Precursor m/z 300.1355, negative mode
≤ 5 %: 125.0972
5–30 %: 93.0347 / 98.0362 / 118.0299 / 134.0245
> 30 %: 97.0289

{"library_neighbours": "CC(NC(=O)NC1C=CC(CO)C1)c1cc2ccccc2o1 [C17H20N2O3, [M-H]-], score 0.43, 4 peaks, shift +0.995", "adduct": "[M-H]-", "candidate_formulas": "C16H19N3O3 (+0.4 ppm), C9H19N9OS (-1.8 ppm), C10H20N7O2P (+3.9 ppm), C9H24FN5OS2 (+7.1 ppm); 30 CHNOPSFCl formulas within 10 ppm", "formula": "C16H19N3O3", "fragments": "98.0362 C3H4N3O-; 93.0347 C6H5O-", "smiles": "C1(NC(=O)Cc2noc(-c3ccccc3O)n2)CCCCC1", "instrument": "Bruker timsTOF Pro 2", "collision_energy": "60 eV", "ccs": "171.4"}
